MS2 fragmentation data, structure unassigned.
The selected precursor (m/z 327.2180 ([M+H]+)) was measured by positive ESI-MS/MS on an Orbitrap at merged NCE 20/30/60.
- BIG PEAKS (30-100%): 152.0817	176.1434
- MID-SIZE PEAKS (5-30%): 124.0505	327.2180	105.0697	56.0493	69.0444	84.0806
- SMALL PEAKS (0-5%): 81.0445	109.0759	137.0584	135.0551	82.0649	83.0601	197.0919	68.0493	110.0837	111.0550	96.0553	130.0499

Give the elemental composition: C19H26N4O. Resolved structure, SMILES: CCc1nn(C)cc1NC(=O)N1CCC(c2ccccc2C)CC1.
